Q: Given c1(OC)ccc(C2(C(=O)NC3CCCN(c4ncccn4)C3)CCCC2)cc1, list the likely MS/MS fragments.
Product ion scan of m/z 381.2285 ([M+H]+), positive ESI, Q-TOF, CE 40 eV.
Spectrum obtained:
+++ [over 30%]: m/z 121.0654 [C8H9O+] 175.1124 [C12H15O+]
++ [5 to 30%]: m/z 162.1032 [C9H12N3+]
